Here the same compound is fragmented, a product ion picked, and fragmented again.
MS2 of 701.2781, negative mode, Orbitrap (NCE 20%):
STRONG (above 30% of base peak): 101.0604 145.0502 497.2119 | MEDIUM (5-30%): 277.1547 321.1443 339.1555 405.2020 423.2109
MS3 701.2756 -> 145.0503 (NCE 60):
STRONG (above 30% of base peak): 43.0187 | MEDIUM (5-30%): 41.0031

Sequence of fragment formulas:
C31H45N2O16- -(C25H36N2O12)-> C6H9O4-
{"adduct": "[M+HCOO]-", "formula": "C30H44N2O14", "smiles": "O=C(OCOC(=O)C1CCCN1C(=O)CCCCC(=O)N1CCCC1C(=O)OCOC(=O)OC1CCOCC1)OC1CCOCC1", "name": "amyloid P-IN-1"}
